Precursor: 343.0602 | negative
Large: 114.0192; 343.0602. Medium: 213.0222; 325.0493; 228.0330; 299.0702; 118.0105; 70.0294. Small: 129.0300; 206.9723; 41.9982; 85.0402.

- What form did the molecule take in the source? [M-H]-
- Neutral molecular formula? C13H16N2O7S
- Determine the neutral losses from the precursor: H2O (water) to 325.0493
- Best-matching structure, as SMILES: NC(=O)CC(NS(=O)(=O)c1ccc2c(c1)OCCCO2)C(=O)O
- MS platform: Orbitrap ID-X
- Which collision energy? NCE 20
